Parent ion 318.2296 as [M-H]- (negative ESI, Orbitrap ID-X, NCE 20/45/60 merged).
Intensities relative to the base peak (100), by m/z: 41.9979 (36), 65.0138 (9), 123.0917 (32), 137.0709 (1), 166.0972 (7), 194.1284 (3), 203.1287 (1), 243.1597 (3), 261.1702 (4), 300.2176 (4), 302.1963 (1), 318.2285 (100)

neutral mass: 319.2372
precursor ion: C17H28N5O-
fragments: 123.0917 C7H11N2-, 65.0138 C3HN2-, 41.9979 CNO-
diagnostic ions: 41.9979 = cyanate
formula: C17H29N5O
rdbe: 6
groups: amide, secondary amine, pyrazole
smiles: CC1(C)CC(=NNC(=O)c2cc(C(C)(C)C)[nH]n2)CC(C)(C)N1
